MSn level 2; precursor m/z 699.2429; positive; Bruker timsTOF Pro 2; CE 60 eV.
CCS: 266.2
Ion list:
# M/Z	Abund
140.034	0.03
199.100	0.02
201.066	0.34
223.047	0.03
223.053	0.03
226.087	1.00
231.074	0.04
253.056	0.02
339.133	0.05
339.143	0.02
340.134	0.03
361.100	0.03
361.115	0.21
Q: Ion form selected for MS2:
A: [2M+Na]+
Q: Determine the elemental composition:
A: C19H18N2O4
Q: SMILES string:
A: COCc1cc(C(=O)N(C)c2ccccc2Oc2ccccc2)no1
Q: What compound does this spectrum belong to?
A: 5-(methoxymethyl)-N-methyl-N-(2-phenoxyphenyl)-1,2-oxazole-3-carboxamide
